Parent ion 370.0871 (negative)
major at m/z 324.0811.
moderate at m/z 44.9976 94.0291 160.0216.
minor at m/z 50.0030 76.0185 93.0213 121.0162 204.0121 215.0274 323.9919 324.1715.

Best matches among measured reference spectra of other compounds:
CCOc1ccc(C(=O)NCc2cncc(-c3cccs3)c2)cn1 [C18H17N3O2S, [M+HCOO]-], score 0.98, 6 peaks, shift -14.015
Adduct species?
[M+HCOO]-
Give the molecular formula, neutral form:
C17H15N3O2S
What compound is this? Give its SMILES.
COc1ccc(C(=O)NCc2ccnc(-c3cccs3)c2)cn1
Instrument:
Orbitrap ID-X
Collision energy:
stepped or merged NCE 15/20/60
